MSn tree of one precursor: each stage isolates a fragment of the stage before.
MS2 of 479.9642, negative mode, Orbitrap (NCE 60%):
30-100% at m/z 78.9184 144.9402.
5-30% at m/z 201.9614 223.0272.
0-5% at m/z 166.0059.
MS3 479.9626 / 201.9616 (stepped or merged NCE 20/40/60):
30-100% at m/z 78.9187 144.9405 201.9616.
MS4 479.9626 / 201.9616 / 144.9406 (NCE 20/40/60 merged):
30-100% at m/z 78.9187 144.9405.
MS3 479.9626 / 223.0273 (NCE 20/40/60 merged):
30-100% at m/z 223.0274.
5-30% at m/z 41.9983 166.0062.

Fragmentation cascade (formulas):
C18H13BrCl2N5O2-, minus C8H5BrClN3 gives C10H8ClN2O2-
Q: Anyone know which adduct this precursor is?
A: [M-H]-
Q: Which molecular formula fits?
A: C18H14BrCl2N5O2
Q: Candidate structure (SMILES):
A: CNC(=O)c1cc(Cl)cc(C)c1NC(=O)c1cc(Br)nn1-c1ncccc1Cl
Q: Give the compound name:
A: Chlorantraniliprole
